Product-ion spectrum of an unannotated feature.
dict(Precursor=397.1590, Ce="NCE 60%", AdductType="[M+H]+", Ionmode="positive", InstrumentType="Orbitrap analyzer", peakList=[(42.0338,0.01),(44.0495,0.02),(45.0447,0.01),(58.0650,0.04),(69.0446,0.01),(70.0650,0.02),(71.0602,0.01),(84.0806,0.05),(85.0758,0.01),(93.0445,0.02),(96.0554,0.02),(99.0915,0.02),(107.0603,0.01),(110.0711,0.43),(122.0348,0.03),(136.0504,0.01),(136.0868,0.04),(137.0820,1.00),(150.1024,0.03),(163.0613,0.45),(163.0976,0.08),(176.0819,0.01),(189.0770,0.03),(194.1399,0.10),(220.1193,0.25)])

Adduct [M+H]+ -> M = 397.1590 - 1.0073 = 396.1517 Da
Accurate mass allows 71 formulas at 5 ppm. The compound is C17H19F3N6O2 (-1.1 ppm, 10 rings plus double bonds).
Formulas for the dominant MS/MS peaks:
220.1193 C10H14N5O+, loss of C7H6F3NO
194.1399 C9H16N5+, loss of C8H4F3NO2
163.0976 C8H11N4+, loss of C9H9F3N2O2
163.0613 C7H7N4O+, loss of C10H13F3N2O
137.0820 C6H9N4+, loss of C11H11F3N2O2
84.0806 C5H10N+, loss of C12H10F3N5O2
58.0650 C3H8N+, loss of C14H12F3N5O2
Portions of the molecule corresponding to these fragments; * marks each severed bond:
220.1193 *C(=O)Nc1cc(N2CCN(C)CC2)ncn1
194.1399 *Nc1cc(N2CCN(C)CC2)ncn1
163.0976 *c1cc(N2CCN(*)CC2)ncn1
84.0806 *CCN(C)CC*
Verdict: CN1CCN(c2cc(NC(=O)Nc3ccc(OC(F)(F)F)cc3)ncn2)CC1 (formula C17H19F3N6O2).
